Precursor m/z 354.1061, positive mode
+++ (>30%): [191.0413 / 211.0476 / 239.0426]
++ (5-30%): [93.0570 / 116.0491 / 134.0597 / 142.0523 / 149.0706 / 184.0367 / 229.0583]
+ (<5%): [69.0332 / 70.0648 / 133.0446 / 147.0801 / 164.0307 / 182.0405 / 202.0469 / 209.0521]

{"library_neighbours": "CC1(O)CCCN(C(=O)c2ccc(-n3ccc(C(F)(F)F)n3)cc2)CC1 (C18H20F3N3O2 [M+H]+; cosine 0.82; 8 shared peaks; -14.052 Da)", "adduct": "[M+H]+", "neutral_mass": "353.0987", "candidate_formulas": "C16H14F3N3O3 (+0.3 ppm), C9H22F2N3O5PS (+0.7 ppm), C11H20FN5O3S2 (-1.0 ppm), C17H18F2NO3P (-1.2 ppm); 53 CHNOPSFCl formulas within 5 ppm", "formula": "C16H14F3N3O3", "diagnostic_ions": "70.0648 = pyrrolinium (proline/pyrrolidine immonium)", "smiles": "O=C(O)C1CCN(C(=O)c2cccc(-n3ccc(C(F)(F)F)n3)c2)C1", "instrument": "Orbitrap ID-X", "collision_energy": "NCE 60"}
